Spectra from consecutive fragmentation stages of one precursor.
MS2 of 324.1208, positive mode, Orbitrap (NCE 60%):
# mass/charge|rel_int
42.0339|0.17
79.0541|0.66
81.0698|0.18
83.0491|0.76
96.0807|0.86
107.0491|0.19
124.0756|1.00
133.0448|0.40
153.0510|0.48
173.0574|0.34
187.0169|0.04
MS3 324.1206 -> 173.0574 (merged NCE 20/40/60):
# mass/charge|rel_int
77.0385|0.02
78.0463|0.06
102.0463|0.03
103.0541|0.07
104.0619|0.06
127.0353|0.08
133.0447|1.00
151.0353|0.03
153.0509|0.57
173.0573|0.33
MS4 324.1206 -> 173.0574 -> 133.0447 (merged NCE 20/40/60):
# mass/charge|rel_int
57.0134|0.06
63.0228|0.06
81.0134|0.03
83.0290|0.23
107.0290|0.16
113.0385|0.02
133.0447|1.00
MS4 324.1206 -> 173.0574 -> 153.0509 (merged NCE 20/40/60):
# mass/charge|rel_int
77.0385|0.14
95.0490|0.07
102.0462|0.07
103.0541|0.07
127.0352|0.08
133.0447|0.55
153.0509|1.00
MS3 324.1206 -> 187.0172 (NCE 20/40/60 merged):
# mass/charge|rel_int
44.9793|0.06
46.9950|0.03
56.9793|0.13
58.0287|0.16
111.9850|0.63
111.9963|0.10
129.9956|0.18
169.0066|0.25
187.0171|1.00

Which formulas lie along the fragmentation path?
C17H17F3NO2+ -(C8H9NO2)-> C9H8F3+ -(F2H2)-> C9H6F+
C17H17F3NO2+ -(C8H9NO2)-> C9H8F3+ -(FH)-> C9H7F2+
ADDUCT: [M+H-H2O]+
FORMULA: C17H18F3NO3
SMILES: c1(C(C)(O)CNC(=O)CCc2ccc(C(F)(F)F)cc2)ccco1
